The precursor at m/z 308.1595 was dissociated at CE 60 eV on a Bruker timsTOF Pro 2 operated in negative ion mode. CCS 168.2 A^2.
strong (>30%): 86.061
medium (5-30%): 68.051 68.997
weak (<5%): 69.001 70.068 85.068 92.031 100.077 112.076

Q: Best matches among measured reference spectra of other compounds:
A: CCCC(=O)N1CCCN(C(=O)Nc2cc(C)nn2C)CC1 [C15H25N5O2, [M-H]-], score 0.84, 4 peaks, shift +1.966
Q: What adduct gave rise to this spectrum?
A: [M-H]-
Q: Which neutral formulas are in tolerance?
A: C13H22F3N3O2 (+1.2 ppm), C11H19N9O2 (+2.0 ppm), C10H24ClN7O2 (-4.0 ppm), C13H25F2N3OS (-6.0 ppm), C9H18F3N9 (+9.9 ppm); 19 CHNOPSFCl formulas within 10 ppm
Q: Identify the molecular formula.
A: C13H22F3N3O2
Q: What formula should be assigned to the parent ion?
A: C13H21F3N3O2-
Q: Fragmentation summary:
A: 112.076 C6H10NO-; 100.077 C5H10NO-; 86.061 C4H8NO-; 85.068 C5H9O-; 70.068 C4H8N-; 68.051 C4H6N-
Q: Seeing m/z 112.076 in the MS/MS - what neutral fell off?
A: C7H11F3N2O
Q: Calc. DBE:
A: 3
Q: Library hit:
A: 4-(2-methylpropanoyl)-N-(1,1,1-trifluoropropan-2-yl)-1,4-diazepane-1-carboxamide
Q: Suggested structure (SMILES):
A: C(=O)(C(C)C)N1CCCN(C(=O)NC(C)C(F)(F)F)CC1
